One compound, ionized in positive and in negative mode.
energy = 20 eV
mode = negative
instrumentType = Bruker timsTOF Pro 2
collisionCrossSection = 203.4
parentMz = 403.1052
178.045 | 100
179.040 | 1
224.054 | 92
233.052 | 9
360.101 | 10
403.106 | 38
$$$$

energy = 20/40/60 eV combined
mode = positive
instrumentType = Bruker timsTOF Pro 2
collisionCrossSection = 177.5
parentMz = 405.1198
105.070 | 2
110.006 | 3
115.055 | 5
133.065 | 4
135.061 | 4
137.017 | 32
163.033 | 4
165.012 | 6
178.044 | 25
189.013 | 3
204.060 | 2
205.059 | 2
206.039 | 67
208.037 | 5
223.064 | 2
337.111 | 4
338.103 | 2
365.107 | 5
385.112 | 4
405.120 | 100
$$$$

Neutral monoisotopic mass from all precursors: 404.1125 from 403.1052 as [M-H]-; 404.1125 from 405.1198 as [M+H]+.
Suggest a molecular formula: C19H18F2N4O2S. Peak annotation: from the [M+H]+ precursor, 385.112 C19H18FN4O2S+, 365.107 C19H17N4O2S+, 135.061 C9H8F+, 133.065 C9H9O+, 115.055 C9H7+. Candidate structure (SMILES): Cc1nc(N)c2c(C)c(C(=O)NC3CC3c3ccc(OC(F)F)cc3)sc2n1.
